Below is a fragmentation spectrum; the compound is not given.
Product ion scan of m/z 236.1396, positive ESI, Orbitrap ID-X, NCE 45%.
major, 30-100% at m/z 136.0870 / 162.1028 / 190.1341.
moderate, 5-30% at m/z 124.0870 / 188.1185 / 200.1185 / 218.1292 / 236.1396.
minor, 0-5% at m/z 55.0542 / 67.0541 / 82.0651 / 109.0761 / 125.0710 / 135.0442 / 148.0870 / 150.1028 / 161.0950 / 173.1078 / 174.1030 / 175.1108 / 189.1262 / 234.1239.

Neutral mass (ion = [M+H]+): 236.1396 - 1.0073 = 235.1323 Da.
Searched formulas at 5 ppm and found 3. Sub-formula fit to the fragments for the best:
C12H17N3O2 +1.0 ppm, 98%
C9H18FN3O3 -3.8 ppm, 2%
C7H18ClN7 +4.7 ppm, 2%
Checked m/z 190.1341 again - fits C11H16N3+ under C12H17N3O2, nothing fits under C7H18ClN7.
Best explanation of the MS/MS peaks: C12H17N3O2 (+1.0 ppm, RDBE 6).
MS2 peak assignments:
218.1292 C12H16N3O+, loss of water (H2O)
200.1185 C12H14N3+, loss of two waters (H4O2)
190.1341 C11H16N3+, loss of formic acid (or H2O + CO) (CH2O2)
188.1185 C11H14N3+, loss of CH4O2
162.1028 C9H12N3+, loss of C3H6O2
136.0870 C7H10N3+, loss of C5H8O2
124.0870 C6H10N3+, loss of C6H8O2
Substructure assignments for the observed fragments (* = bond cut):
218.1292 *C(=O)C1CCN(c2nc(C)cc(C)n2)CC1
190.1341 *C1CCN(c2nc(C)cc(C)n2)CC1
188.1185 *C1CCN(c2nc(C)cc(C)n2)CC1
124.0870 *N(*)c1nc(C)cc(C)n1
Identified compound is 1-(4,6-dimethylpyrimidin-2-yl)piperidine-4-carboxylic acid; C12H17N3O2; Cc1cc(C)nc(N2CCC(C(=O)O)CC2)n1
